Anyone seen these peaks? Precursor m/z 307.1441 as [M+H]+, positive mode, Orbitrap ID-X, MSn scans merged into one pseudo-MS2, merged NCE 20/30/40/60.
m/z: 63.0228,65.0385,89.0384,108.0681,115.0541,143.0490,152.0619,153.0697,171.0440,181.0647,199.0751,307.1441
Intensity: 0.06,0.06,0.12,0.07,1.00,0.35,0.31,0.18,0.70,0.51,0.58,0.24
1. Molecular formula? C19H18N2O2
2. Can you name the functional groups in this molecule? amide; benzene ring; pyridine
3. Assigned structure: CCOc1ccc2ccccc2c1C(=O)NCc1cccnc1
